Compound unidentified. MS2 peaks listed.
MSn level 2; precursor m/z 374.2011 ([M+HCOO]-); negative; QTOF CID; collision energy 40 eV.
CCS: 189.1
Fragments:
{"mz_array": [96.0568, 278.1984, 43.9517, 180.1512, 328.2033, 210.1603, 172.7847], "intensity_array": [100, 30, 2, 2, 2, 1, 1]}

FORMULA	C15H25F2N5O
SMILES	CN1CCCC(C)(C)C1CNC(=O)NCc1nccn1C(F)F
